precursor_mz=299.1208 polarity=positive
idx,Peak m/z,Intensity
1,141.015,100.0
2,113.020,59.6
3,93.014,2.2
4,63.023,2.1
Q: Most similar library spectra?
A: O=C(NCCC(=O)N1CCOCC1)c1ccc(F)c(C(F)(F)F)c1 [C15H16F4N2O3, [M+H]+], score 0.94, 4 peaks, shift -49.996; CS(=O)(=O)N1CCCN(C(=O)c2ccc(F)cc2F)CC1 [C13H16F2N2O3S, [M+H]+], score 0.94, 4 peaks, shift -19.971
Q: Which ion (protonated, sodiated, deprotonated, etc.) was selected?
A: [M+H]+
Q: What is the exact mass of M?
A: 298.1129
Q: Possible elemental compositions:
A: C14H16F2N2O3 (+2.1 ppm), C12H18F4N2S (+2.8 ppm), C18H19O2P (+4.2 ppm), C7H19FN8S2 (-7.7 ppm), C14H19ClF4 (+8.0 ppm); 37 CHNOPSFCl formulas within 10 ppm
Q: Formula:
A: C14H16F2N2O3
Q: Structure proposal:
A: CC(C(=O)O)N1CCN(C(=O)c2c(F)cccc2F)CC1
Q: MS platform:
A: Bruker timsTOF Pro 2
Q: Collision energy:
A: 60 eV
Q: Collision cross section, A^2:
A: 167.3
